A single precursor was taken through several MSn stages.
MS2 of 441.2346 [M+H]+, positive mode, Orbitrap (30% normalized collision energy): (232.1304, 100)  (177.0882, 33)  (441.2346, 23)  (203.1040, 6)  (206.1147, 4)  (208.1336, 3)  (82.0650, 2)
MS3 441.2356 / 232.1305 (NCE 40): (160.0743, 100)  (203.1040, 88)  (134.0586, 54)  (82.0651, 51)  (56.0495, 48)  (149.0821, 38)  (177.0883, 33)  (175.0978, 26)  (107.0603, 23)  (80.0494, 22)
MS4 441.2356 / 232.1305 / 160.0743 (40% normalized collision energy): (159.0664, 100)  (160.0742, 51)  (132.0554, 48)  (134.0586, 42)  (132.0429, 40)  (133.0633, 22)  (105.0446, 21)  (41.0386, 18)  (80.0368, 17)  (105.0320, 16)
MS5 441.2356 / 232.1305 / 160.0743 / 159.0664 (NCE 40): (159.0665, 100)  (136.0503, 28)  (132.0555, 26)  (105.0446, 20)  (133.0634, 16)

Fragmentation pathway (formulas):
C21H29N8O3+, minus C11H15NO3 gives C10H14N7+
- What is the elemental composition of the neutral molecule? C21H28N8O3
- Structural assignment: COc1ccc(CCNC(=O)CN2CCN(c3ncnc4c3nnn4C)CC2)cc1OC
